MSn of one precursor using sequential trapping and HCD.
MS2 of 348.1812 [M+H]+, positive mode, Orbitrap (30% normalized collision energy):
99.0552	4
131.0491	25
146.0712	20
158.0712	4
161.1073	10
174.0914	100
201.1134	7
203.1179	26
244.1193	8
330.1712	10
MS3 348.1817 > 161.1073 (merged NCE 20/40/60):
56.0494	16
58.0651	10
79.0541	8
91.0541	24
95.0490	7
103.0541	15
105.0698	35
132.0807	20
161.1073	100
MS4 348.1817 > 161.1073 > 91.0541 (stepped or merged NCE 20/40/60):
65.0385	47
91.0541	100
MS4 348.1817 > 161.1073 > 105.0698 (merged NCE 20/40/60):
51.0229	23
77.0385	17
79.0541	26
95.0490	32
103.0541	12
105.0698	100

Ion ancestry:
C20H22N5O+ -(C10H9N3O)-> C10H13N2+ -(C3H6N2)-> C7H7+
C20H22N5O+ -(C10H9N3O)-> C10H13N2+ -(C2H4N2)-> C8H9+
1. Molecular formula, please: C20H21N5O
2. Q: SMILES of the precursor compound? O=C1CC(c2ccccc2)N(Cc2ncnn2-c2ccccc2)CCN1
